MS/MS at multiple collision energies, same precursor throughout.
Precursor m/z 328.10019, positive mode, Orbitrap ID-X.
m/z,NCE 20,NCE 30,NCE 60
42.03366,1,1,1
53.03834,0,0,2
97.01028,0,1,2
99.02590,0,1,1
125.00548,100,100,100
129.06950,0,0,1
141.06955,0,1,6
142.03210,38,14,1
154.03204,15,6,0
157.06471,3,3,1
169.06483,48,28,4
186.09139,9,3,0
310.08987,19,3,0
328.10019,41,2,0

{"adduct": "[M+H]+", "fragments": "310.08987 C18H16NO2S+; 169.06483 C12H9O+; 154.03204 C7H8NOS+; 142.03210 C6H8NOS+; 125.00548 C6H5OS+", "formula": "C18H17NO3S", "smiles": "Cc1csc(C(=O)N2CCC3(CC2)OC(=O)c2ccccc23)c1"}
